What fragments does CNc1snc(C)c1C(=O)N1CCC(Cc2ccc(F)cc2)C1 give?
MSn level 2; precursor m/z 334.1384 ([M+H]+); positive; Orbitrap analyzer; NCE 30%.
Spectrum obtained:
large (30-100%): m/z 155.0273	180.1185
medium (5-30%): m/z 95.0125	173.0383	334.1384
small (0-5%): m/z 164.0262
